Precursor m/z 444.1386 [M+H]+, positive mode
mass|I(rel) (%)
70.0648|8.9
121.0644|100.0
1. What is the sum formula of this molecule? C22H22FN3O4S
2. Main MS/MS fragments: 121.0644 C8H9O+, 70.0648 C4H8N+
3. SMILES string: COc1ccc(CN(C(=O)c2cc(S(=O)(=O)Nc3ccccc3F)c[nH]2)C2CC2)cc1
4. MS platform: Orbitrap ID-X
5. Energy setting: NCE 20%
